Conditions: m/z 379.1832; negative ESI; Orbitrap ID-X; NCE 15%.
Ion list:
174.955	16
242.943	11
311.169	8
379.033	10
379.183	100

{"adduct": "[M+Cl]-", "neutral_mass": "344.2134", "formula": "C17H32N2O3S", "smiles": "CCCCC1CCC(CNC(=O)NCC2CCS(=O)(=O)C2)CC1"}
